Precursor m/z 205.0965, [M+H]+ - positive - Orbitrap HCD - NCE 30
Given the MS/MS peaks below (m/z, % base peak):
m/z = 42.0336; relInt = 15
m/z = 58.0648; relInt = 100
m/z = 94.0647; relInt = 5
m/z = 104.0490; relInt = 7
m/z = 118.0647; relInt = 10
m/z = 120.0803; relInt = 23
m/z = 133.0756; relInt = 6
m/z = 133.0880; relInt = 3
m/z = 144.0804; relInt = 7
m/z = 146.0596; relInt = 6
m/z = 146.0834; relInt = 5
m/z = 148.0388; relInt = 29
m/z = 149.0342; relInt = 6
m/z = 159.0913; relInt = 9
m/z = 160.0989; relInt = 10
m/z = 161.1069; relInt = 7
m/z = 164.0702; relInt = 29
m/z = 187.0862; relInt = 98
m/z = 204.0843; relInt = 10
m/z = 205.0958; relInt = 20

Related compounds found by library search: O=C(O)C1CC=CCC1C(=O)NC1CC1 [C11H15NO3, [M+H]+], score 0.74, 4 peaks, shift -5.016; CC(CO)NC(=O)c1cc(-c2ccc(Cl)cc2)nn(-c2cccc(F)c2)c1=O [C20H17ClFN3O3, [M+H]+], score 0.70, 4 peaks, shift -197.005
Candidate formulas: C6H13ClN6 (+1.0 ppm), C6H12F4N2O (+3.2 ppm), C11H12N2O2 (-3.2 ppm)
MolecularFormula: C11H12N2O2
What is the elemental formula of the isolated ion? C11H13N2O2+
Major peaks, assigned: 187.0862 C11H11N2O+, 164.0702 C9H10NO2+, 148.0388 C8H6NO2+, 120.0803 C8H10N+, 58.0648 C3H8N+
Predicted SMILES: CC1=NN(c2ccc(C(=O)O)cc2)CC1
Compound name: 4-(3-methyl-4,5-dihydro-1H-pyrazol-1-yl)benzoic acid
